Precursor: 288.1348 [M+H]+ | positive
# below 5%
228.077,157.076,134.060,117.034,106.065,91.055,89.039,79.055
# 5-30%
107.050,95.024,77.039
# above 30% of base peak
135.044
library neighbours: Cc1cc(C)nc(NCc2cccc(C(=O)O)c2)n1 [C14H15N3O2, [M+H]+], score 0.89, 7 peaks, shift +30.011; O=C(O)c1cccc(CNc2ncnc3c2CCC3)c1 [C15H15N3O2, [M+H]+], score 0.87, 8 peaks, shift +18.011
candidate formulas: C10H20F3N3OS (-1.4 ppm), C15H17N3O3 (+1.9 ppm), C12H18FN3O4 (-2.1 ppm), C12H24ClF2NS (-3.8 ppm); 28 CHNOPSFCl formulas within 10 ppm
formula: C15H17N3O3
diagnostic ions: 91.055 = benzyl/tropylium; 77.039 = phenyl
smiles: CCCn1nccc1C(=O)NCc1cccc(C(=O)O)c1
instrument: Bruker timsTOF Pro 2
collision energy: 40 eV
ccs: 171.0
